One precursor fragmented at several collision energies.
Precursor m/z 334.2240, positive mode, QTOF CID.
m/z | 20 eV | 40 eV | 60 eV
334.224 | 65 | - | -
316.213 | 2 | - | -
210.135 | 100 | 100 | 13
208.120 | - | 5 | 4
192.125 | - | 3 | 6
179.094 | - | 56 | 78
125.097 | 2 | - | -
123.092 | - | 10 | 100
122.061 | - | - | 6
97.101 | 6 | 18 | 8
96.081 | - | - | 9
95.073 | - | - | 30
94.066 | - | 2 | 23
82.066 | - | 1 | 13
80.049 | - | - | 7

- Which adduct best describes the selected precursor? [M+H]+
- What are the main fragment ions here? 210.135 C9H16N5O+; 179.094 C8H11N4O+; 97.101 C7H13+; 95.073 C6H9N+; 94.066 C6H8N+; 82.066 C5H8N+
- Formula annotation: C17H27N5O2
- Give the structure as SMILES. CNC(=O)c1nc(C2CCN(C(=O)C3CCC(C)(C)C3)CC2)n[nH]1
